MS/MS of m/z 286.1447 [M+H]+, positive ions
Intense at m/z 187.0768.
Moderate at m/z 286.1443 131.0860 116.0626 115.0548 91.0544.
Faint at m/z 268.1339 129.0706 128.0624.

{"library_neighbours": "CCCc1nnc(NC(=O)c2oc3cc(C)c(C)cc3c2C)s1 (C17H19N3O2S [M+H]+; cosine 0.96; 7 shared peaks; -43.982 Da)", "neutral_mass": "285.1365", "formula": "C17H19NO3", "precursor_ion": "C17H20NO3+", "rdbe": "9", "smiles": "C#CCC(CO)NC(=O)c1oc2c(C)ccc(C)c2c1C", "instrument": "Bruker timsTOF Pro 2", "collision_energy": "20/40/60 eV combined", "ccs": "168.4"}
